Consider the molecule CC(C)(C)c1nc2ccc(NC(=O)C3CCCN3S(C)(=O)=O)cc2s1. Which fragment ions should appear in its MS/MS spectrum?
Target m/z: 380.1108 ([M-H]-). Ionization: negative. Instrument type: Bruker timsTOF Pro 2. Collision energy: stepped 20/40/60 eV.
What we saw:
78.986 = 3 (CH3O2S-); 174.023 = 9 (C6H8NO3S-); 190.057 = 19; 205.080 = 45 (C11H13N2S-); 217.044 = 4 (C11H9N2OS-); 302.133 = 100 (C16H20N3OS-); 380.110 = 44 (C17H22N3O3S2-)
CCS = 210.2
